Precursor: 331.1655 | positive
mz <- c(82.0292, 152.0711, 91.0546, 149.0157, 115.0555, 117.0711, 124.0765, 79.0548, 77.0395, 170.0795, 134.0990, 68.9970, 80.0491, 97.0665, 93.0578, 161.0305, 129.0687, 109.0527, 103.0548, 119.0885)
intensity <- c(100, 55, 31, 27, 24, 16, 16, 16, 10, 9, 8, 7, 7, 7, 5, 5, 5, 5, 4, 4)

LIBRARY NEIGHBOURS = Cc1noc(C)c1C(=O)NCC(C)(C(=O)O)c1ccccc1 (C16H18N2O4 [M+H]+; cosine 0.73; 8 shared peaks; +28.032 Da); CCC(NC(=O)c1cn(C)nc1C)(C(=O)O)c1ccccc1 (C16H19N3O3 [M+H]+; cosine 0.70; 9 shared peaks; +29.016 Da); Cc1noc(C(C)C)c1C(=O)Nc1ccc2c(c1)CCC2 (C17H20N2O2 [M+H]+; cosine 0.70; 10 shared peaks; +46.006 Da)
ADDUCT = [M+H]+
NEUTRAL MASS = 330.1580
FORMULA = C18H22N2O4
FRAGMENTS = 152.0711 C8H10NO2+; 117.0711 C9H9+; 115.0555 C9H7+; 91.0546 C7H7+; 82.0292 C4H4NO+
SMILES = Cc1noc(C(C)C)c1C(=O)NCC(C)(C(=O)O)c1ccccc1
INSTRUMENT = Bruker timsTOF Pro 2
COLLISION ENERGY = 60 eV
CCS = 175.9
